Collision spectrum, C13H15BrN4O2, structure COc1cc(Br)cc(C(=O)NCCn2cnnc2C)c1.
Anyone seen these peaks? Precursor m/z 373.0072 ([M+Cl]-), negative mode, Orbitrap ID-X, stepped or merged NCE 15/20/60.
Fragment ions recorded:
373.0073[23], 337.0307[54] [C13H14BrN4O2-], 269.0016[4], 82.0405[56] [C3H4N3-], 70.0171[10], 69.0201[100], 44.9979[3]
